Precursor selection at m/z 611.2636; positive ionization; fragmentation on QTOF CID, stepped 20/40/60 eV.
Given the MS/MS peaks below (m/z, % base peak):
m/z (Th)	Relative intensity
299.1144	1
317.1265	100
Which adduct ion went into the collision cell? [2M+Na]+. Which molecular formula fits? C18H18N2O2. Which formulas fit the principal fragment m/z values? 317.1265 C18H18N2NaO2+.
